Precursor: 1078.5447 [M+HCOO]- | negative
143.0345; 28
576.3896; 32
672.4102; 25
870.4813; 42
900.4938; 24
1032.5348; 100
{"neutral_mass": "1033.5458", "formula": "C50H83NO21", "class": "Lipids and lipid-like molecules > Steroids and steroid derivatives > Steroidal glycosides", "smiles": "O1C(CO)C(O)C(OC2OCC(O)C(O)C2O)C(OC2OC(CO)C(O)C(O)C2O)C1OC1C(CO)OC(OC2CCC3(C)C(CCC4C3CCC3(C)C4CC4OC5(CCC(C)CN5)C(C)C43)C2)C(O)C1O", "name": "Tomatine", "main_family": "Solanaceae", "instrument": "Orbitrap ID-X", "collision_energy": "NCE 20"}
